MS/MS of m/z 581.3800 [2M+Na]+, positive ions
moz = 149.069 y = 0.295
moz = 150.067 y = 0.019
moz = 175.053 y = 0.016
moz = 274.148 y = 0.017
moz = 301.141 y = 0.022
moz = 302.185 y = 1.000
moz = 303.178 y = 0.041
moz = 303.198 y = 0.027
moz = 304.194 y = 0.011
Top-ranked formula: C15H25N3O2. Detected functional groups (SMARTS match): urea. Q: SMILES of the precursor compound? CCc1cc(CNC(=O)NC(C)C2CCCCC2)on1. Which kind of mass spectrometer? Bruker timsTOF Pro 2. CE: 60 eV. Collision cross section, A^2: 247.2.
